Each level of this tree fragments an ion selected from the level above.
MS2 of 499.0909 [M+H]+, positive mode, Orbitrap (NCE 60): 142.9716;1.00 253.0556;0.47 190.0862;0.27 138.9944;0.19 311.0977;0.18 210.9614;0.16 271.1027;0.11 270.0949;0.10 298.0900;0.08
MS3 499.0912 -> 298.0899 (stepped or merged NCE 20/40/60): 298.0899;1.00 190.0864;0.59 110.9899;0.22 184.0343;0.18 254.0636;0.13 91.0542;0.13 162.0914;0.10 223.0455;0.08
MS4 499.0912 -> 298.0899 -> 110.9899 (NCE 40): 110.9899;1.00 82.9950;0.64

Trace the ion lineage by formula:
C25H24ClN2O3S2+ -(C8H8ClNOS)-> C17H16NO2S+
{"formula": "C25H23ClN2O3S2", "smiles": "O=C1NC(c2ccc(N3CCOCC3)cc2)(c2ccsc2)CC(O)=C1Sc1ccccc1Cl", "name": "GNE-140"}
